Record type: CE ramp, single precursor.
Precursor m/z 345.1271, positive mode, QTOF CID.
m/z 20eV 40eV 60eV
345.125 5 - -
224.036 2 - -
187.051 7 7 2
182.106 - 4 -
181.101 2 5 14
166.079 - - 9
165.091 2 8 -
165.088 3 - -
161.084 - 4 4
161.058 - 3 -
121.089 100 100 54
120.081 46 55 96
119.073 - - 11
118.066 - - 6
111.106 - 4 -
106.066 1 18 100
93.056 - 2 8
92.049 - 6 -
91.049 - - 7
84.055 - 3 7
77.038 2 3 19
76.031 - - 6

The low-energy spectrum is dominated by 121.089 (C8H11N+), the high-energy spectrum by 106.066 (C7H8N+).
Which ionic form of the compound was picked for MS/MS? [M+H]+. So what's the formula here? C18H20N2O3S. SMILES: c1(C)ccc(NS(=O)(=O)c2ccc(NC(=O)C3CC3)cc2)c(C)c1. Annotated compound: N-{4-[(2,4-dimethylphenyl)sulfamoyl]phenyl}cyclopropanecarboxamide.
